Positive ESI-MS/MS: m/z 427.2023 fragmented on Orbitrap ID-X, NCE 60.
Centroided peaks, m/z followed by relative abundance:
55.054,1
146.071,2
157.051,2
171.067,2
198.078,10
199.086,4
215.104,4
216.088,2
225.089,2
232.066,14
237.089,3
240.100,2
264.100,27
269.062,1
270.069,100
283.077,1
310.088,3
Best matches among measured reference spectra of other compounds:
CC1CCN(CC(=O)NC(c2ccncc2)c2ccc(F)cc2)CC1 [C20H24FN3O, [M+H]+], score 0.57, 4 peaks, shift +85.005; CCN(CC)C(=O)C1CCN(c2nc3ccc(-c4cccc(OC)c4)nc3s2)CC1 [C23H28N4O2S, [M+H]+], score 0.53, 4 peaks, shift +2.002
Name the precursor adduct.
[M+H]+
Exact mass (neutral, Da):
426.1950
Determine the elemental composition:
C20H26N8OS
MS2 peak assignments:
310.088 C14H12N7S+; 232.066 C10H10N5S+; 215.104 C10H11N6+; 198.078 C10H8N5+
Any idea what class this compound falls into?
Organoheterocyclic compounds > Imidazopyrazines
Structure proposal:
CCN(Cc1cc(Nc2nc(C)cn3c(-c4cn[nH]c4)cnc23)sn1)C(C)(C)CO
